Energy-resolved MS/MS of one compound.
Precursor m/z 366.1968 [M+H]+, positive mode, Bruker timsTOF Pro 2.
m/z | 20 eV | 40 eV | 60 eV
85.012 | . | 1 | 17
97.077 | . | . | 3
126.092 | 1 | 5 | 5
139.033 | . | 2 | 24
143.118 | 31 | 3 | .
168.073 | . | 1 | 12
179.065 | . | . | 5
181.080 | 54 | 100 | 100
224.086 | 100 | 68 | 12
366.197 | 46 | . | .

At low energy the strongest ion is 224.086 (C10H14N3OS+), but at high energy 181.080 (C9H13N2S+) outgrows it.
Fragments	224.086 C10H14N3OS+, 181.080 C9H13N2S+, 168.073 C8H12N2S+, 143.118 C7H15N2O+, 139.033 C6H7N2S+
Formula	C17H27N5O2S
Smiles	NC(=O)CC1CCCN(C(=O)NCCc2csc(N3CCCC3)n2)C1
Name	3-(carbamoylmethyl)-N-{2-[2-(pyrrolidin-1-yl)-1,3-thiazol-4-yl]ethyl}piperidine-1-carboxamide
